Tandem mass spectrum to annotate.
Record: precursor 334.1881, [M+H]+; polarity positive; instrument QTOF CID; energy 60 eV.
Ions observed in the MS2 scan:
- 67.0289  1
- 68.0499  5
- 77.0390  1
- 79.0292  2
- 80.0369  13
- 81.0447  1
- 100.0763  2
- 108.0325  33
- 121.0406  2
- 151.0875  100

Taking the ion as [M+H]+, the neutral mass is 334.1881 - 1.0073 = 333.1808 Da.
formula_candidates=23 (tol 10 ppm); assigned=C16H23N5O3; error=+2.2 ppm; rdbe=8
Subformula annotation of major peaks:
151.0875 C8H11N2O+, loss of C8H13N3O2
80.0369 C4H4N2+, loss of C12H20N3O3
68.0499 C4H6N+, loss of C12H18N4O3
Each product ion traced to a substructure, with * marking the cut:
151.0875 *C(=O)c1cc(CC(C)C)n[nH]1
80.0369 *Cc1cc(*)[nH]n1
The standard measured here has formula C16H23N5O3 and structure COC1CC(c2nc(C)no2)N(C(=O)c2cc(CC(C)C)n[nH]2)C1.
